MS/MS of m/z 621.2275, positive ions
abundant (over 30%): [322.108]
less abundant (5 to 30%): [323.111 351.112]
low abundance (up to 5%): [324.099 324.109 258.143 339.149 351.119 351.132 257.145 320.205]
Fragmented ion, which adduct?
[2M+Na]+
Based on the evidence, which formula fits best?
C14H21NO4S
Elemental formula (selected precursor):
C28H42N2NaO8S2+
Molecular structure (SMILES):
COc1cc(C)c(S(=O)(=O)NCC2CCCO2)cc1C
Which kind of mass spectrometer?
Bruker timsTOF Pro 2
Energy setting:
40 eV
Collision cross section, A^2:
251.9
